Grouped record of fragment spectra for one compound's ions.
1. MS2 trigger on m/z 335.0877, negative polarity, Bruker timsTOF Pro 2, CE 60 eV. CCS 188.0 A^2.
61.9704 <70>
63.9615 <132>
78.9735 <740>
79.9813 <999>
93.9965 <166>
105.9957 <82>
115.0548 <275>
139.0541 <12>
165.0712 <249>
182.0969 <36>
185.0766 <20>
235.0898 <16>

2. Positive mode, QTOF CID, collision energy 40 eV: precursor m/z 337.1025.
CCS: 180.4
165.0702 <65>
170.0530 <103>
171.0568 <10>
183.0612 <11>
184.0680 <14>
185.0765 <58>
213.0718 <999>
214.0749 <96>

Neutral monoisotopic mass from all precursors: 336.0950 from 335.0877 as [M-H]-, 336.0952 from 337.1025 as [M+H]+.
Question: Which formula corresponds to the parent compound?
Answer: C16H17FN2O3S
Question: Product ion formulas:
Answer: from the [M-H]- precursor, 165.0712 C13H9-; 93.9965 CH4NO2S-; 79.9813 H2NO2S-; 78.9735 HNO2S-; 63.9615 O2S-
Question: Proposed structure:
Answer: Cc1ccc(-c2ccc(C(=O)NCCS(N)(=O)=O)c(F)c2)cc1
